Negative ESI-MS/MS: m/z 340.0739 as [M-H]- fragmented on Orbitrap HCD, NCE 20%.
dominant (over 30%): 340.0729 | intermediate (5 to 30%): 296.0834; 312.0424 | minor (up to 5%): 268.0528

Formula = C19H16ClNO3
Smiles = O=C(O)c1c[nH]c2cc(Cl)c(-c3ccc(C4(O)CCC4)cc3)cc12
